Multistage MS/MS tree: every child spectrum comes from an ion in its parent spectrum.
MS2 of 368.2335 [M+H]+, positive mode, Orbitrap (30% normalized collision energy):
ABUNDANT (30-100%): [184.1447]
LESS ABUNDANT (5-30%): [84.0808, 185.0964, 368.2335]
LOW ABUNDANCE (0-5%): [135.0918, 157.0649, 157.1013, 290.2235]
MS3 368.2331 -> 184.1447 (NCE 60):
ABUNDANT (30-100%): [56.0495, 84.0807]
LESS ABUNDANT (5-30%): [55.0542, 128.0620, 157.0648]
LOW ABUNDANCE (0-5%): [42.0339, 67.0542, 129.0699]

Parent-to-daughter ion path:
C22H30N3O2+ -(C13H12O)-> C9H18N3O+
Formula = C22H29N3O2
Smiles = O=C(C1CC12CCCc1ccccc12)N1CCCC(N2CCNCC2=O)C1
